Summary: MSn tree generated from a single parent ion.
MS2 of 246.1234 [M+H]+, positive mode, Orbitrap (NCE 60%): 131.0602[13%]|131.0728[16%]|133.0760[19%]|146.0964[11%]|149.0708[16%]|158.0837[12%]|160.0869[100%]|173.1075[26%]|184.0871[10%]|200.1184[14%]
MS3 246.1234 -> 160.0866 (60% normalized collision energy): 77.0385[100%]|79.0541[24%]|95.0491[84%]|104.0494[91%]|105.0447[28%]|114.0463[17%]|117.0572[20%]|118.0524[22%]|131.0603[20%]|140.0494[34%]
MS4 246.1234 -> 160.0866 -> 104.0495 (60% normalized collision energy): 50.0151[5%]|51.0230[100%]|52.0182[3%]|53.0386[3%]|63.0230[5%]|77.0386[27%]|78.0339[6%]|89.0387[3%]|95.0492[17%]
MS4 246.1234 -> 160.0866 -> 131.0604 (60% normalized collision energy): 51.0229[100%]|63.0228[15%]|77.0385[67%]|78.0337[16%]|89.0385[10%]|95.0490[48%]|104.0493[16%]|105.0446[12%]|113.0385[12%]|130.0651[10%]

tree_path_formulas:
C13H16N3O2+ -(C4H6O2)-> C9H10N3+ -(C2H4N2)-> C7H6N+
C13H16N3O2+ -(C4H6O2)-> C9H10N3+ -(CH3N)-> C8H7N2+
Question: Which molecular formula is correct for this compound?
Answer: C13H15N3O2
Question: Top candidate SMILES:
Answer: Cc1cc(C)c2c(C3CC3)nn(CC(=O)O)c2n1
